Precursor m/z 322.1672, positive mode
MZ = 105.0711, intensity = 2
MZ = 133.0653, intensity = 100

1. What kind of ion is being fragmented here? [M+H]+
2. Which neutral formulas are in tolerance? C18H19N5O (+3.0 ppm), C14H24FNO6 (+3.6 ppm), C15H25F2NO2S (+7.8 ppm), C15H29ClNO2P (-7.8 ppm); 25 CHNOPSFCl formulas within 10 ppm
3. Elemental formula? C18H19N5O
4. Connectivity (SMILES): CCc1ccc(C(=O)N2CCN(c3cnc(C#N)cn3)CC2)cc1
5. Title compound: 5-[4-(4-ethylbenzoyl)piperazin-1-yl]pyrazine-2-carbonitrile
6. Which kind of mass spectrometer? Bruker timsTOF Pro 2
7. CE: 20 eV
8. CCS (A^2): 187.7
